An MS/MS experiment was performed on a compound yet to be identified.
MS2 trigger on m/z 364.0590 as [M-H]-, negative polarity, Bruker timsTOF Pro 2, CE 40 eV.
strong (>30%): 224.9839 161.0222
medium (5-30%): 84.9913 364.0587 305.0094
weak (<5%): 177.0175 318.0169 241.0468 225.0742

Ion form [M-H]-; neutral M computed as 364.0590 + 1.0073 = 365.0663.
Taking C13H14F3N3O4S from the 134 candidates at 10 ppm (+1.5 ppm error, RDBE 7).
Subformula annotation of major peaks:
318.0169 C11H7F3N3O3S-, loss of C2H6O
224.9839 C7H4F3O3S-, loss of C6H9N3O
161.0222 C7H4F3O-, loss of C6H9N3O3S
84.9913 CF3O-, loss of C12H13N3O3S
The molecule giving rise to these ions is COCCn1cc(NS(=O)(=O)c2ccc(OC(F)(F)F)cc2)cn1 (C13H14F3N3O4S).
